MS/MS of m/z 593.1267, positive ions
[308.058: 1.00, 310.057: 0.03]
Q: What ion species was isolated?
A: [2M+Na]+
Q: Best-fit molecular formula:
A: C13H11N5OS
Q: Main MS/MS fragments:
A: 308.058 C13H11N5NaOS+
Q: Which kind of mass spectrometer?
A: Bruker timsTOF Pro 2
Q: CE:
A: 20 eV
Q: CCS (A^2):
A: 247.4
